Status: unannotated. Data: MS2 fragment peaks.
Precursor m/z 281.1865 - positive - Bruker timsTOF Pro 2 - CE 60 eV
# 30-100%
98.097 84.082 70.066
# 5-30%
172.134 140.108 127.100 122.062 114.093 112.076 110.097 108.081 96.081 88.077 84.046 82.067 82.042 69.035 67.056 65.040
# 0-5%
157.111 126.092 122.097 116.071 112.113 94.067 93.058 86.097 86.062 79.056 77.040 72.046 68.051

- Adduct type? [M+H]+
- Molecular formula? C15H24N2O3
- 2D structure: COCC1CN(Cc2ncc(C3CC3)o2)CC(C)(C)O1
